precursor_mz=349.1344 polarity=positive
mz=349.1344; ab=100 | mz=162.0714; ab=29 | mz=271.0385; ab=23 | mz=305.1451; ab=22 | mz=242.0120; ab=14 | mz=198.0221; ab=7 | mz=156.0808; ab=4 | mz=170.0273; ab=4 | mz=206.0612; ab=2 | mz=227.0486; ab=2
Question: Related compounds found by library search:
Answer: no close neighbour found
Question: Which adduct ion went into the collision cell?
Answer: [M+H]+
Question: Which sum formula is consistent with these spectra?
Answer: C21H17FN2O2
Question: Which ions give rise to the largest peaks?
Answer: 305.1451 C20H18FN2+, 162.0714 C10H9FN+, 156.0808 C11H10N+
Question: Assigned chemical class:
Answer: Indoles and derivatives / Indolyl carboxylic acids and derivatives
Question: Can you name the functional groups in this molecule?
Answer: carboxylic acid; benzene ring; pyridine; indole; aryl fluoride
Question: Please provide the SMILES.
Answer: Cc1c(Cc2ccc3ccccc3n2)c2cc(F)ccc2n1CC(=O)O
Question: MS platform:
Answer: Orbitrap ID-X
Question: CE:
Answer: NCE 20%
